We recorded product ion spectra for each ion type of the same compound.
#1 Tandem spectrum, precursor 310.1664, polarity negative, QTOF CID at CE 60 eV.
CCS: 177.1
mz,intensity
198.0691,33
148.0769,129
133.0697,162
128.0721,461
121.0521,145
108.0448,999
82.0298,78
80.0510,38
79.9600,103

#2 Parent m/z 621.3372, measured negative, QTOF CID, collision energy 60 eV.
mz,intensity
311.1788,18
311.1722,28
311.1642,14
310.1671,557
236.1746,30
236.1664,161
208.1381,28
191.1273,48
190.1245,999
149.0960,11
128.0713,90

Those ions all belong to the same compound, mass 311.1737 from 310.1664 as [M-H]-; 311.1722 from 621.3372 as [2M-H]-.
1. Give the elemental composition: C16H25NO5
2. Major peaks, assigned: from the [M-H]- precursor, 148.0769 C9H10NO-, 128.0721 C6H10NO2-, 108.0448 C6H6NO-, 82.0298 C4H4NO-, 80.0510 C5H6N-
3. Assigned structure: CCOC1CC1C(=O)N1CCC(C2OCCC2C(=O)O)CC1
